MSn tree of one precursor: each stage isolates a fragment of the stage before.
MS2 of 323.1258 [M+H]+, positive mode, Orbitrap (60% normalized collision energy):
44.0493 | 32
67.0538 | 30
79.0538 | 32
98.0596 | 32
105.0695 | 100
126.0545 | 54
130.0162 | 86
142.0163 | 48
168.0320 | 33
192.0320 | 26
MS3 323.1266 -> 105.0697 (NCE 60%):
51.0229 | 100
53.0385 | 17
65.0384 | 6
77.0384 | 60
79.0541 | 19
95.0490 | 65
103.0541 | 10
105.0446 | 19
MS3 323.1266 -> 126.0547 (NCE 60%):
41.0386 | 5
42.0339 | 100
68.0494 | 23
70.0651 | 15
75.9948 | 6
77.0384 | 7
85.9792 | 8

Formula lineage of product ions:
C15H20ClN4O2+ -(C7H11ClN4O2)-> C8H9+
C15H20ClN4O2+ -(C9H12ClN3)-> C6H8NO2+
Q: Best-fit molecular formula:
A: C15H19ClN4O2
Q: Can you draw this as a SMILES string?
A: CN1CC2(CC3CCC(C2)N3c2ncc(Cl)cn2)OCC1=O
